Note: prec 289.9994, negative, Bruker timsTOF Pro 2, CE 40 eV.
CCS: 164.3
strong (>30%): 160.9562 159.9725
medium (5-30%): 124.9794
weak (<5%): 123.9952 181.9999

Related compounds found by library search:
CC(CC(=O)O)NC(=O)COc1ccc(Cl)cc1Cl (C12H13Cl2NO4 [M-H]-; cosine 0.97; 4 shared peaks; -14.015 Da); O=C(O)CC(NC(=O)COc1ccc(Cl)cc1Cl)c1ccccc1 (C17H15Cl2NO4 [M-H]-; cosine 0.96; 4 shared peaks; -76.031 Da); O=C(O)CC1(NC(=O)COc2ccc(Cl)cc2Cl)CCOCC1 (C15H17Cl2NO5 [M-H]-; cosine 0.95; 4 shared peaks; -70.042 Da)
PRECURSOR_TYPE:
[M-H]-
Determine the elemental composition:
C11H11Cl2NO4
Functional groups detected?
carboxylic acid; amide; benzene ring; aryl chloride
SMILES:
O=C(O)CCNC(=O)COc1ccc(Cl)cc1Cl
What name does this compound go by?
3-[2-(2,4-dichlorophenoxy)acetamido]propanoic acid
